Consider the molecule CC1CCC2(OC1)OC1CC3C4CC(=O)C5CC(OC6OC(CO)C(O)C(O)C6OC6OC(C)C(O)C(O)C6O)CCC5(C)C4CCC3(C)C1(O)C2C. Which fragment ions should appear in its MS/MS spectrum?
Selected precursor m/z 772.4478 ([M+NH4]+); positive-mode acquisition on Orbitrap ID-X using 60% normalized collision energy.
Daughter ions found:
> 30 %: 85.0280 / 71.0488
5–30 %: 57.0332 / 83.0487 / 107.0853 / 81.0694 / 211.1482 / 95.0851
